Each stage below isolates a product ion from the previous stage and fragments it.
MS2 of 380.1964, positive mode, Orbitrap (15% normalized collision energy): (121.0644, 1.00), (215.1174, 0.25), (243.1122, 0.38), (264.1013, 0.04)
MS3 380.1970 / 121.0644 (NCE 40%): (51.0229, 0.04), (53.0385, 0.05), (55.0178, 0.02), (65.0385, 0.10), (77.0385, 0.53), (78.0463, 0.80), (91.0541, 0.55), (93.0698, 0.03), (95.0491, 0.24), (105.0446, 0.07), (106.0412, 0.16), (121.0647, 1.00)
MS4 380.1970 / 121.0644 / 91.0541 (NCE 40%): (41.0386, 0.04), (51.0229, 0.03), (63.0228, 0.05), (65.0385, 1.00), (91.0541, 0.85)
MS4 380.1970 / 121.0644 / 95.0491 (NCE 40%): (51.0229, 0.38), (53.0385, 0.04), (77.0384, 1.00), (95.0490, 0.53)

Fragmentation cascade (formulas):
C22H26N3O3+, minus C14H17N3O2 gives C8H9O+, minus CH2O gives C7H7+
C22H26N3O3+, minus C14H17N3O2 gives C8H9O+, minus C2H2 gives C6H7O+
Question: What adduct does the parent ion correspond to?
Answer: [M+H]+
Question: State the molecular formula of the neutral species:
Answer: C22H25N3O3
Question: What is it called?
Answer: EiM08-08769
Question: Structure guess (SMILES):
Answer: C(C)(C)C(NC(=O)c1cc2ccccc2[nH]1)C(=O)NCc1ccc(OC)cc1
